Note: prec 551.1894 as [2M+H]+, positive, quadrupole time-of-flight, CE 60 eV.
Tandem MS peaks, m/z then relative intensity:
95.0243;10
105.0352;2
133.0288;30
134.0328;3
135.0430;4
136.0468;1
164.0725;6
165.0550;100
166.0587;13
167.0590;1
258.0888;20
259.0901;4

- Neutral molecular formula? C13H13N3O4
- What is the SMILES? COc1ccc(CNC(=O)c2cn[nH]c2)cc1C(=O)O
